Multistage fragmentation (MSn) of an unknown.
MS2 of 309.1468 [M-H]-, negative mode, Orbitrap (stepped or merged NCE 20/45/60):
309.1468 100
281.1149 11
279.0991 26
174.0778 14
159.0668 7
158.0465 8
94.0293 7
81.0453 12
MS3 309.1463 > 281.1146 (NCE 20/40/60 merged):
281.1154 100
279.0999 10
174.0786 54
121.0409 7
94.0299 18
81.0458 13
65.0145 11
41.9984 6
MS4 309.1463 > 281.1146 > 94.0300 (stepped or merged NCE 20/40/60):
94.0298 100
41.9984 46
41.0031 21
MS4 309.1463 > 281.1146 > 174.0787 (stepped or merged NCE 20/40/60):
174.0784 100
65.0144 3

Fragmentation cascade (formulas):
C16H17N6O- -(C2H4)-> C14H13N6O- -(C9H9N5)-> C5H4NO-
C16H17N6O- -(C2H4)-> C14H13N6O- -(C6H5NO)-> C8H8N5-
{"formula": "C16H18N6O", "smiles": "CCOc1ccc(CNc2cc(-n3ccnc3C)ncn2)cn1"}
